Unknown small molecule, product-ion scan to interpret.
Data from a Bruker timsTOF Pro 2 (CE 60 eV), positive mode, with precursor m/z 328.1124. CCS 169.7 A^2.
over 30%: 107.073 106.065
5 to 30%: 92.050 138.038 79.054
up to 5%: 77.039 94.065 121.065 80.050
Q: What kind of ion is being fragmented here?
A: [M+H]+
Q: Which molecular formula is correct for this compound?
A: C17H17N3O2S
Q: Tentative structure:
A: c1c(C)cncc1CSc1nnc(Cc2cccc(OC)c2)o1
